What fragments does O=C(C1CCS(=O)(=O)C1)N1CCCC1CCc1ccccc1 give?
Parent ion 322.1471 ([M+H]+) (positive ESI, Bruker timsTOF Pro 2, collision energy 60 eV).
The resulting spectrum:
over 30%: m/z 91.0551 [C7H7+] / 117.0707 [C9H9+]
5 to 30%: m/z 85.0114 [C4H5S+] / 115.0550 [C9H7+] / 129.0011 [C5H5O2S+] / 131.0867 [C10H11+]
up to 5%: m/z 101.0063 [C4H5OS+] / 105.0703 [C8H9+] / 129.0704 [C10H9+] / 147.0122 [C5H7O3S+]
CCS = 169.2
